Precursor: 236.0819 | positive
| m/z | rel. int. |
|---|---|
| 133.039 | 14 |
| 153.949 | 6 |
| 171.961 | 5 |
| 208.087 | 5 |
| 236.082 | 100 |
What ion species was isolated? [M+H-H2O]+. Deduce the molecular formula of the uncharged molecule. C14H11N3O2. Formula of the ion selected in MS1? C14H10N3O+. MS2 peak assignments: 208.087 C13H10N3+. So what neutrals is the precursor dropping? CO (carbon monoxide) to 208.087. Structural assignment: O=C(O)c1c[nH]cc1-c1cnn(-c2ccccc2)c1. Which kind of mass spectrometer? Orbitrap ID-X. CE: 20% (normalized).
